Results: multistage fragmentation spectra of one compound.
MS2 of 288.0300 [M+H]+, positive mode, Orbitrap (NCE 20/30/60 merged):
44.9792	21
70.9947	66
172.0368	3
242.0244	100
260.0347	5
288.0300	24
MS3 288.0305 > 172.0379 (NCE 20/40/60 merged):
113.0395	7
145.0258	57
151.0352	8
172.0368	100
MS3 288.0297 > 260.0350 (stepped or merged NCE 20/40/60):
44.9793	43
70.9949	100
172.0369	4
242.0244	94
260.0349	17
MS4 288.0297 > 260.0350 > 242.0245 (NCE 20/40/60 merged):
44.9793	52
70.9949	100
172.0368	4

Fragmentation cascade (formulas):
C12H9F3NO2S+ -(CO)-> C11H9F3NOS+ -(H2O)-> C11H7F3NS+
1. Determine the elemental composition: C12H8F3NO2S
2. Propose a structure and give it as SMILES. O=C(O)Cc1csc(-c2cccc(C(F)(F)F)c2)n1
